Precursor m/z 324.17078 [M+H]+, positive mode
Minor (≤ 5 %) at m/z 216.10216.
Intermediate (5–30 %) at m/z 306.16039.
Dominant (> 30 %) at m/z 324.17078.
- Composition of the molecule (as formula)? C19H21N3O2
- Molecular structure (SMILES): Cc1ccnc(NC(=O)c2cccc(NC(=O)C3CCCC3)c2)c1
- MS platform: Orbitrap ID-X
- CE: NCE 20
